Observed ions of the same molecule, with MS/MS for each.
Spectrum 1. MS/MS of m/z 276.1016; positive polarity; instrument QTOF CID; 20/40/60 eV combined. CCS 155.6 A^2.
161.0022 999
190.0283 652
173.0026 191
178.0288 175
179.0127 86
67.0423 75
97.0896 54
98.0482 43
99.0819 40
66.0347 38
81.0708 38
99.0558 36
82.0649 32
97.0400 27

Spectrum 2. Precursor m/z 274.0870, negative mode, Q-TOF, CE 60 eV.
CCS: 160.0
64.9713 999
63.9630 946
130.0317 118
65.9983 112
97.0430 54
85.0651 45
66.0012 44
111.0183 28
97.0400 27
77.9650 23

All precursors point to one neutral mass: 275.0943 from 276.1016 as [M+H]+; 275.0943 from 274.0870 as [M-H]-.
- Predicted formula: C10H17N3O4S
- Fragment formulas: from the [M+H]+ precursor, 190.0283 C5H8N3O3S+; 178.0288 C4H8N3O3S+; 173.0026 C5H5N2O3S+; 161.0022 C4H5N2O3S+; 67.0423 C4H5N+
- Enter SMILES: CCC1(CNS(=O)(=O)c2c(N)noc2C)COC1
